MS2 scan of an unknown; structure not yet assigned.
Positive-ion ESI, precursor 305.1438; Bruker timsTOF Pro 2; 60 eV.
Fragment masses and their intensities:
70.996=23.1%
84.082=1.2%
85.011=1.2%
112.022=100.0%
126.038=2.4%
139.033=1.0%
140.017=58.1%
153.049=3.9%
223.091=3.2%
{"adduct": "[M+H]+", "formula": "C15H20N4OS", "smiles": "Cc1cnn(CC2CCCN2C(=O)c2sc(C)nc2C)c1"}
